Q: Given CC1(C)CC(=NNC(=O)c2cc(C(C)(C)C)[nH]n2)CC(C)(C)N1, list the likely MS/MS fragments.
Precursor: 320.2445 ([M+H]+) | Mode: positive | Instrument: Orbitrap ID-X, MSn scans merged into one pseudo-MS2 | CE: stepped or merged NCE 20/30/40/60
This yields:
263.187 = 12 C14H23N4O+ | 223.155 = 9 C11H19N4O+ | 169.097 = 9 | 151.086 = 11 C8H11N2O+ | 138.128 = 100 C9H16N+ | 121.101 = 29 C9H13+ | 105.070 = 14 | 98.096 = 16 C6H12N+ | 93.070 = 11 C7H9+ | 91.054 = 9 | 82.065 = 7 C5H8N+ | 81.033 = 16 | 79.054 = 12 C6H7+ | 77.038 = 14 C6H5+ | 51.023 = 15 C4H3+ | 42.034 = 15 C2H4N+
